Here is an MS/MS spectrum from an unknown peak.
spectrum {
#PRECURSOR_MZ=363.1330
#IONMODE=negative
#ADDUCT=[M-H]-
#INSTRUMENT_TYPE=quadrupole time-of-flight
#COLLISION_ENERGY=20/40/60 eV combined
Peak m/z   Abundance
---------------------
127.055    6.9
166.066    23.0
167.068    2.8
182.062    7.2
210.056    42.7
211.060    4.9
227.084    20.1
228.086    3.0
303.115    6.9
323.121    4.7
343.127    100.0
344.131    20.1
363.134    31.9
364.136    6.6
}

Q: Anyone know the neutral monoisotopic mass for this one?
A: 364.1399
Q: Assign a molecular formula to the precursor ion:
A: C19H18F3N2O2-
Q: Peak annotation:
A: 343.127 C19H17F2N2O2-, 210.056 C13H8NO2-, 166.066 C12H8N-
Q: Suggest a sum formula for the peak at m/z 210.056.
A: C13H8NO2-
Q: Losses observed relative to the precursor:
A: FH (hydrogen fluoride) to 343.127
Q: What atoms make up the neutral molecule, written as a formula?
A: C19H19F3N2O2
Q: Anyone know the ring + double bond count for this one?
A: 10
Q: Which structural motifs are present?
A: amide; benzene ring; piperidine; trifluoromethyl
Q: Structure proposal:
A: C(NC(=O)c1ccc2ccccc2c1)C(=O)N1CCCC(C(F)(F)F)C1
